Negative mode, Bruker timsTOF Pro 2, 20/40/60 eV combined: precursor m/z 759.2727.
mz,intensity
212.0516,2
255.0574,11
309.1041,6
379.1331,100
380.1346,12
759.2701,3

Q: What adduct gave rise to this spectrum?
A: [2M-H]-
Q: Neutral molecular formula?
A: C19H17FN6O2
Q: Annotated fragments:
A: 309.1041 C18H14FN2O2-, 255.0574 C14H8FN2O2-
Q: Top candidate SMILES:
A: CCCC(NC(=O)c1ccc2noc(-c3ccc(F)cc3)c2c1)c1nnn[nH]1
